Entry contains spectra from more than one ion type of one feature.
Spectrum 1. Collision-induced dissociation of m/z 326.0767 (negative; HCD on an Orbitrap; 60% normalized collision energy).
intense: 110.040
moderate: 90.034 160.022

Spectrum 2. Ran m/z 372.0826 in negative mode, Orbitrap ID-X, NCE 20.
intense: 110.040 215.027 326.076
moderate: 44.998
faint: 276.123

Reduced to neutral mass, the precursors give 327.0840 from 326.0767 as [M-H]-, 327.0844 from 372.0826 as [M+HCOO]-.
Formula	C17H14FN3OS
Fragments	from the [M+HCOO]- precursor, 326.076 C17H13FN3OS-, 110.040 C6H5FN-
Smiles	c1ccc(-c2ncccc2CNC(=O)Nc2ccccc2F)s1
